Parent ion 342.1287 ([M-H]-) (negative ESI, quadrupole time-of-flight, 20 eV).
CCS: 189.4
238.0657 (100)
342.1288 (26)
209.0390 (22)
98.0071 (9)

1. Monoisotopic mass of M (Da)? 343.1354
2. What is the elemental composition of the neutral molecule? C18H21N3O2S
3. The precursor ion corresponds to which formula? C18H20N3O2S-
4. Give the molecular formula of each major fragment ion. 238.0657 C10H12N3O2S-, 209.0390 C9H9N2O2S-, 98.0071 C4H4NS-
5. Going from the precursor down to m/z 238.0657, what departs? C8H8
6. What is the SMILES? Cc1csc(CNC(=O)C2CC(=O)N(CCc3ccccc3)C2)n1
